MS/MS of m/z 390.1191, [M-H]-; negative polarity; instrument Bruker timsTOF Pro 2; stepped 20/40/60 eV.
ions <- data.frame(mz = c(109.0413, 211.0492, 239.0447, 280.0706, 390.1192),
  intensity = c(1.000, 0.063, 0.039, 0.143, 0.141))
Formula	C18H16F3N5O2
Fragments	280.0706 C13H9F3N3O-; 211.0492 C10H6F3N2-
Groups	amide; pyridine; pyrazole; trifluoromethyl
Smiles	Cc1nn(-c2ccc(C(F)(F)F)cn2)c(C)c1CC(=O)Nc1ncccc1O
